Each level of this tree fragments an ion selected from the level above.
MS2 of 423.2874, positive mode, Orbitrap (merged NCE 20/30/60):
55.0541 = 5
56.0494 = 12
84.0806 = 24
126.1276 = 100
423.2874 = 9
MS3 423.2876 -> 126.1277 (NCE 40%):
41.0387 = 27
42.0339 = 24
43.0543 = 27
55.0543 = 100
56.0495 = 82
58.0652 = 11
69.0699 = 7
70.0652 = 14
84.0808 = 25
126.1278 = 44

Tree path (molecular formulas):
C24H35N6O+ -(C16H19N5O)-> C8H16N+
- Precursor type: [M+H]+
- what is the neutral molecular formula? C24H34N6O
- Annotated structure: CC(C)N1CCC(N2CCCN(c3cccc(C(=O)Nc4ccncc4)n3)CC2)CC1
